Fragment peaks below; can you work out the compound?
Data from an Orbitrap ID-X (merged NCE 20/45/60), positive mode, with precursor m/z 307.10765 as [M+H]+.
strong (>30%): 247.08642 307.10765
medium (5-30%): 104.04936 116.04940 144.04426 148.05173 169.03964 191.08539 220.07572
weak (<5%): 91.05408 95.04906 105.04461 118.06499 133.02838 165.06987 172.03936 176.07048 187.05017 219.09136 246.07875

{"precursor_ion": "C18H15N2O3+", "fragments": "247.08642 C16H11N2O+; 169.03964 C10H5N2O+", "formula": "C18H14N2O3", "smiles": "COC(=O)Cn1nc(-c2ccccc2)c2oc3ccccc3c21"}
